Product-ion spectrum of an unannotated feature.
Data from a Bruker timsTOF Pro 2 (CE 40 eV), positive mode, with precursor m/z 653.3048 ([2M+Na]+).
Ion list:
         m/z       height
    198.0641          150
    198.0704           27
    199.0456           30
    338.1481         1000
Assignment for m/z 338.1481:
C17H21N3NaO3+
Provide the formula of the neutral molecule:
C17H21N3O3
Unsaturation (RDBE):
9
What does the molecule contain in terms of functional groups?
carboxylic acid, amide, pyridine, imidazole
Can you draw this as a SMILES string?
Cc1ccn2cc(C(=O)NC3(CC(=O)O)CCCCC3)nc2c1
